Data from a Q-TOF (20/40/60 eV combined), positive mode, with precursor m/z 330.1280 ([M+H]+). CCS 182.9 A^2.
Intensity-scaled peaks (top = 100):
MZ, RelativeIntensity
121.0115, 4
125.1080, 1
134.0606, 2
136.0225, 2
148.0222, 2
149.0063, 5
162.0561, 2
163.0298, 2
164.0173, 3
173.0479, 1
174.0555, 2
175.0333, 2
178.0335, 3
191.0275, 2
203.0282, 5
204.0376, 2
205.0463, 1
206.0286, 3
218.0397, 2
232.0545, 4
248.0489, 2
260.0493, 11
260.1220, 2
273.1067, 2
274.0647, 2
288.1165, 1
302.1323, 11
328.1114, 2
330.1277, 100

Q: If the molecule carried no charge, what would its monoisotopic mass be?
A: 329.1198
Q: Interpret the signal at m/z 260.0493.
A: C12H10N3O2S+
Q: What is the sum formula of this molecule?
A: C17H19N3O2S
Q: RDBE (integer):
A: 10
Q: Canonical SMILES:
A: CC1CCN(c2nc(-c3ccc4c(c3)NC(=O)CO4)cs2)CC1
Q: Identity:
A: 6-[2-(4-methylpiperidin-1-yl)-1,3-thiazol-4-yl]-3,4-dihydro-2H-1,4-benzoxazin-3-one
